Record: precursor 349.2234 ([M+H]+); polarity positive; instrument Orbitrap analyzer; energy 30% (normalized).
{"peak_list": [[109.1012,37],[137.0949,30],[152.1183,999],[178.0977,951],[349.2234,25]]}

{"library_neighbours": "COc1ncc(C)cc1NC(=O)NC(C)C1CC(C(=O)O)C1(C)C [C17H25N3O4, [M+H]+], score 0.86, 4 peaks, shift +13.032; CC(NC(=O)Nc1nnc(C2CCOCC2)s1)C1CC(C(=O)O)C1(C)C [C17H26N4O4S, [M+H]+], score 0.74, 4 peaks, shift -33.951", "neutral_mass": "348.2161", "formula": "C18H28N4O3", "smiles": "C(C)(NC(=O)Nc1ccc(C)nc1N(C)C)C1CC(C(=O)O)C1(C)C"}
